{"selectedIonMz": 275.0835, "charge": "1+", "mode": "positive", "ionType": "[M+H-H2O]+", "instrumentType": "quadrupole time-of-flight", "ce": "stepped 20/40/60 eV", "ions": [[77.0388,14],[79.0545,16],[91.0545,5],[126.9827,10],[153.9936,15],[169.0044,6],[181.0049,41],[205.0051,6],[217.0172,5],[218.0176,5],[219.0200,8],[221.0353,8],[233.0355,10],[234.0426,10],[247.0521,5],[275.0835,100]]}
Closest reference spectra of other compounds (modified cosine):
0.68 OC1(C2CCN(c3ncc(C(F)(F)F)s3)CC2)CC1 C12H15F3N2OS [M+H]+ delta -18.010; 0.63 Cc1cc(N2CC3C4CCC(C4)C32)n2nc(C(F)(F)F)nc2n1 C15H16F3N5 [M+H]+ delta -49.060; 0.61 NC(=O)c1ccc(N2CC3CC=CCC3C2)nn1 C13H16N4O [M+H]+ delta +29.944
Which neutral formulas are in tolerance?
C14H19ClF2S (+1.3 ppm), C11H20ClF3OS (-2.6 ppm), C12H15F3N2OS (+3.7 ppm), C11H17FN2O4S (-8.6 ppm); 46 CHNOPSFCl formulas within 10 ppm
Top-ranked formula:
C12H15F3N2OS
Main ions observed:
181.0049 C5H4F3N2S+; 153.9936 C4H3F3NS+; 79.0545 C6H7+
Proposed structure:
OC1(C2CC2)CCCN(c2ncc(C(F)(F)F)s2)C1
What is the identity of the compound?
3-cyclopropyl-1-[5-(trifluoromethyl)-1,3-thiazol-2-yl]piperidin-3-ol
